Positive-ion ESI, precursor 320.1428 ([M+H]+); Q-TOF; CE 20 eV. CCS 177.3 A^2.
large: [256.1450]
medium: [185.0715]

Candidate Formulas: C16H21N3O2S (+0.2 ppm), C8H23ClFN7OS (-0.7 ppm), C14H23FNO4P (+2.0 ppm), C9H18FN9OS (+5.1 ppm), C12H21N3O7 (-7.6 ppm); 43 CHNOPSFCl formulas within 10 ppm
Formula: C16H21N3O2S
Name: N-(1-methanesulfinylpropan-2-yl)-N,3-dimethyl-1-phenyl-1H-pyrazole-4-carboxamide
Smiles: Cc1nn(-c2ccccc2)cc1C(=O)N(C)C(C)CS(C)=O
